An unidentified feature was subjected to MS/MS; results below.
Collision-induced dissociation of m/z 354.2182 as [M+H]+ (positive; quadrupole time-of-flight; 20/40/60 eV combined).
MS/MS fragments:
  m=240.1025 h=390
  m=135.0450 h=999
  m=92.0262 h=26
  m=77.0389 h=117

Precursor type [M+H]+; M(neutral) = 354.2182 - 1.0073 = 353.2109 Da.
33 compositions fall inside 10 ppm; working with C21H27N3O2 (+1.7 ppm; RDBE 10).
Subformula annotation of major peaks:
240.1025 C15H14NO2+, loss of C6H14N2
135.0450 C8H7O2+, loss of C13H21N3; methylenedioxybenzyl or methoxybenzoyl
77.0389 C6H5+, loss of C15H23N3O2; phenyl
Portions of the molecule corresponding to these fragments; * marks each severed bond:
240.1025 *Cc1ccc(NC(=O)c2ccccc2OC)cc1
135.0450 *C(=O)c1ccccc1OC
What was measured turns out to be CCN1CCN(Cc2ccc(NC(=O)c3ccccc3OC)cc2)CC1, i.e. C21H27N3O2.
